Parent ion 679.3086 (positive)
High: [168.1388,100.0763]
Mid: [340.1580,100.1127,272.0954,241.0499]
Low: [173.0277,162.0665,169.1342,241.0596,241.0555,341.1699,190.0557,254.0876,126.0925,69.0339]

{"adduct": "[2M+H]+", "formula": "C17H25NO4S", "fragments": "340.1580 C17H26NO4S+; 272.0954 C12H18NO4S+; 168.1388 C10H18NO+; 100.1127 C6H14N+; 100.0763 C5H10NO+", "rdbe": "6", "smiles": "CN(C(=O)CCCOc1ccc(S(C)(=O)=O)cc1)C1CCCC1", "instrument": "Bruker timsTOF Pro 2", "collision_energy": "60 eV", "ccs": "248.8"}
